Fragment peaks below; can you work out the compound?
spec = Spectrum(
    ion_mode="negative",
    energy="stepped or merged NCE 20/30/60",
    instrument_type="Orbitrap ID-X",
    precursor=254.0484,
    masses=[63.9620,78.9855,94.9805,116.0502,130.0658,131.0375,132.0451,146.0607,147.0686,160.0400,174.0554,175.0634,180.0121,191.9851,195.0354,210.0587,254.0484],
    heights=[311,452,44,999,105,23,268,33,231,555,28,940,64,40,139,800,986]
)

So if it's [M-H]-, the molecule itself is 254.0484 + 1.0073 = 255.0557 Da.
Entry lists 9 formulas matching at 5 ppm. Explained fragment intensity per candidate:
C6H14ClN5O2S 0.0 ppm, 31%
C12H6FN5O +0.2 ppm, 28%
C14H10ClN3 -2.5 ppm, 22%
C11H13NO4S -3.3 ppm, 99%
C9H7F2N5O2 -4.3 ppm, 55%
Checked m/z 175.0634 again - fits C10H9NO2- under C11H13NO4S, nothing fits under C9H7F2N5O2.
Record: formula C11H13NO4S; mass accuracy -3.3 ppm; RDBE 6; chosen by fragment support.
Peak-by-peak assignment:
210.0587 C10H12NO2S-, loss of carbon dioxide (CO2)
175.0634 C10H9NO2-, loss of CH3O2S
160.0400 C9H6NO2-, loss of C2H6O2S
116.0502 C8H6N-, loss of C3H6O4S
78.9855 CH3O2S-, loss of C10H9NO2
Explained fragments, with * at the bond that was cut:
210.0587 *c1ccc2c(c1)CC(C)N2S(C)(=O)=O
175.0634 *N1c2ccc(C(=O)O)cc2CC1C
160.0400 *C1Cc2cc(C(=O)O)ccc2N1*
78.9855 *S(C)(=O)=O
In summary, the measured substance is CC1Cc2cc(C(=O)O)ccc2N1S(C)(=O)=O, of composition C11H13NO4S.
WARNING: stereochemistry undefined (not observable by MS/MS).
